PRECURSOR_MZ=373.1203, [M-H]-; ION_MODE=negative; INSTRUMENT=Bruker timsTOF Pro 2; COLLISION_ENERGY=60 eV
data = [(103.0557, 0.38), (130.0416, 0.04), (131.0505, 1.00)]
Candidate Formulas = C25H17F3 (-1.8 ppm), C22H18N2O4 (+2.5 ppm), C17H24FO6P (-5.0 ppm); 116 CHNOPSFCl formulas within 10 ppm
Formula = C22H18N2O4
Precursor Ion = C22H17N2O4-
Fragments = 131.0505 C9H7O-, 130.0416 C9H6O-, 103.0557 C8H7-
Groups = amide, benzene ring, furan
Smiles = O=C(NCc1ccc(NC(=O)c2ccco2)cc1)C1=Cc2ccccc2OC1
